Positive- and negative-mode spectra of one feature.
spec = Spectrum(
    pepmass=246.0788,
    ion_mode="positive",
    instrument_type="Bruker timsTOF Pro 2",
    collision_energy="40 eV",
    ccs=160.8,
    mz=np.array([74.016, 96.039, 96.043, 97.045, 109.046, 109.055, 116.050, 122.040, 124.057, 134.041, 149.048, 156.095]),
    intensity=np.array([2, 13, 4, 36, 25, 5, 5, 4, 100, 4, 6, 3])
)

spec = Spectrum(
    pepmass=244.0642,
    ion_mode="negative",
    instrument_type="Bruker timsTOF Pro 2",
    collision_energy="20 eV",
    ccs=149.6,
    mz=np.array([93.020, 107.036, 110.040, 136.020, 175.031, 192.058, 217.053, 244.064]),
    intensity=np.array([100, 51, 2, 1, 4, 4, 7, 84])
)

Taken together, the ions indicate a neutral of 245.0715 from 246.0788 as [M+H]+; 245.0715 from 244.0642 as [M-H]-.
Formula: C11H8FN5O
Fragments: from the [M-H]- precursor, 217.053 C10H6FN4O-, 107.036 C4H3N4-, 93.020 C3HN4-
Smiles: c1(C#N)nncn1CC(=O)Nc1ccc(F)cc1
